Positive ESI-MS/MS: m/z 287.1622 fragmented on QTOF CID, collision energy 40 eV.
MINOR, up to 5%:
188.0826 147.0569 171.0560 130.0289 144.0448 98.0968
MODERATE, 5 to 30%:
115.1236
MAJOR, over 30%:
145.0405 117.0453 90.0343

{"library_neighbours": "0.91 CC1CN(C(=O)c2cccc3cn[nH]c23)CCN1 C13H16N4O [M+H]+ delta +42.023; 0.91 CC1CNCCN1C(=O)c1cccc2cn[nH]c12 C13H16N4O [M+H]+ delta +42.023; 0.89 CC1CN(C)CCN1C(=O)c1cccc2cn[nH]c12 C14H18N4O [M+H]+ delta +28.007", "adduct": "[M+H]+", "formula": "C14H18N6O", "fragments": "130.0289 C8H4NO+, 115.1236 C6H15N2+, 90.0343 C6H4N+", "smiles": "CC1CN(C)CCN1C(=O)c1ccccc1-n1cnnn1"}
